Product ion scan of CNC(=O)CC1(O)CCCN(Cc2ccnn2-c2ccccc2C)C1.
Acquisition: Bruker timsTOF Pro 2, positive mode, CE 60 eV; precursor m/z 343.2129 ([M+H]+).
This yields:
- large [> 30 %]: 144.0814 / 156.0687 / 129.0578 / 171.0923 / 130.0650 / 155.0621
- medium [5–30 %]: 143.0737 / 127.0549 / 131.0714 / 117.0705 / 128.0562 / 115.0545 / 154.0660 / 117.0579 / 170.0843 / 169.0772
Collision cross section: 177.0
